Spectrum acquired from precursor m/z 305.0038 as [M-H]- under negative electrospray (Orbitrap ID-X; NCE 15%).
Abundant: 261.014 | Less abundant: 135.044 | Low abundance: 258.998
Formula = C15H11ClO3S
Precursor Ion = C15H10ClO3S-
Fragments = 261.014 C14H10ClOS-
Rdbe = 10
Smiles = c1(C(=O)O)cc(Cl)ccc1Sc1ccc(C(C)=O)cc1
